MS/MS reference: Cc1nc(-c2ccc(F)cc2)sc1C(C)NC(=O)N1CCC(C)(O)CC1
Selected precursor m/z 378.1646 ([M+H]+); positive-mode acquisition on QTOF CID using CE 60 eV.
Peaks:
picco 220.057: 1.000
picco 263.066: 0.427 C13H12FN2OS+
picco 219.040: 0.382 C11H8FN2S+
picco 221.066: 0.296
picco 194.044: 0.257 C10H9FNS+
picco 193.036: 0.253 C10H8FNS+
picco 122.041: 0.136
picco 206.044: 0.056 C11H9FNS+
picco 139.003: 0.042
picco 99.027: 0.040
picco 248.043: 0.023
picco 98.097: 0.021 C6H12N+
CCS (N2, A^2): 197.3
